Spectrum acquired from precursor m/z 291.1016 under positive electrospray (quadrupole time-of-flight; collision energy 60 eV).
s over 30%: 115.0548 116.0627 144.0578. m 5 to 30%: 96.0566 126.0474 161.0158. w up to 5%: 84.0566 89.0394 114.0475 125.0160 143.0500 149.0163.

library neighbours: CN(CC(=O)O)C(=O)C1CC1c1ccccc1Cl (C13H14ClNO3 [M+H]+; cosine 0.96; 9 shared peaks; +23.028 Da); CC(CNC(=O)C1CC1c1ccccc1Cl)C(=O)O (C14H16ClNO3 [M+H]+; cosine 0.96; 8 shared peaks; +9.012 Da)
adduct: [M+H]+
neutral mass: 290.0934
candidate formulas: C9H12F2N6O3 (+1.5 ppm), C14H15ClN4O (+3.0 ppm), C17H13F3O (+8.5 ppm); 46 CHNOPSFCl formulas within 10 ppm
formula: C14H15ClN4O
fragments: 161.0158 C10H6Cl+; 126.0474 C10H6+; 125.0160 C7H6Cl+; 116.0627 C9H8+; 115.0548 C9H7+; 96.0566 C4H6N3+; 89.0394 C7H5+
diagnostic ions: 125.0160 = chlorobenzyl
smiles: Cc1nc(CNC(=O)C2CC2c2ccc(Cl)cc2)n[nH]1
name: 2-(4-chlorophenyl)-N-[(5-methyl-1H-1,2,4-triazol-3-yl)methyl]cyclopropane-1-carboxamide
